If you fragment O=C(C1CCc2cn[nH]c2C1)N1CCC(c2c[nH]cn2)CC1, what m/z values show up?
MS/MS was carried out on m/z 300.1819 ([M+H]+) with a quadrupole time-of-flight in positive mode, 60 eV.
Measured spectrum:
BIG PEAKS (> 30 %) | 121.0769 [C7H9N2+] / 94.0657 [C6H8N+] / 95.0610 [C5H7N2+] / 135.0921 [C8H11N2+] / 150.1036 [C8H12N3+] / 152.1191 [C8H14N3+]
MID-SIZE PEAKS (5–30 %) | 81.0450 [C4H5N2+] / 107.0611 [C6H7N2+] / 77.0388 / 80.0497 [C5H6N+] / 104.0499 [C7H6N+] / 93.0574 [C6H7N+] / 123.0923 [C7H11N2+] / 81.0575 [C5H7N+] / 106.0528 [C6H6N2+] / 67.0543 [C5H7+] / 119.0613 [C7H7N2+] / 91.0546
SMALL PEAKS (≤ 5 %) | 108.0821 [C7H10N+] / 69.0449 [C3H5N2+]
